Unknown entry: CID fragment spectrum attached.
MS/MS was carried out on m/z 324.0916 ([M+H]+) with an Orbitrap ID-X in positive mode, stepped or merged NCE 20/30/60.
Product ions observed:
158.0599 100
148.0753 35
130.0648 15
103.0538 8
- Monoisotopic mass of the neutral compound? 323.0841
- Which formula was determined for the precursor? C16H14N5OS+
- Fragment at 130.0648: C9H8N+
- what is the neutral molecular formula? C16H13N5OS
- How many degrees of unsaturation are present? 13
- Structure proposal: Cn1ccc2c(C(=O)Nc3cn[nH]c3-c3nccs3)cccc21
